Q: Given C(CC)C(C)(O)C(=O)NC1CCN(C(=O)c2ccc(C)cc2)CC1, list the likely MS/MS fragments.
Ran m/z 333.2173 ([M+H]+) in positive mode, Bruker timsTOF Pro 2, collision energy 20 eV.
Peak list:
119.050:100[C8H7O+] 333.218:74[C19H29N2O3+] 315.207:39[C19H27N2O2+] 219.150:15[C13H19N2O+] 245.129:12[C14H17N2O2+] 197.165:11[C11H21N2O+] 202.124:8[C13H16NO+] 169.170:7[C10H21N2+] 84.081:5[C5H10N+] 91.055:4[C7H7+] 287.212:2[C18H27N2O+] 97.065:2[C6H9O+]
CCS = 184.4
